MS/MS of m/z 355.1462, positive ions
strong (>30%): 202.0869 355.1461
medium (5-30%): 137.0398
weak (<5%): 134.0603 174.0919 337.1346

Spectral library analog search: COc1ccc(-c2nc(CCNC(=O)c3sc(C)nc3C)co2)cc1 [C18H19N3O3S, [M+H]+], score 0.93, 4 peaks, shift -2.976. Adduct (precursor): [M+H]+. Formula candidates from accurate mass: C10H20F2N8O2S (-2.5 ppm), C20H19FN2O3 (+2.7 ppm), C15H20ClFN6O (+5.1 ppm); 76 CHNOPSFCl formulas within 10 ppm. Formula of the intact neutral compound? C20H19FN2O3. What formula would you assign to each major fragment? 137.0398 C8H6FO+. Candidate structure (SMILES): COc1ccc(-c2nc(CCNC(=O)c3cccc(F)c3C)co2)cc1. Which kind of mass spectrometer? Bruker timsTOF Pro 2. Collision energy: 20 eV. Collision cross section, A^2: 184.8.
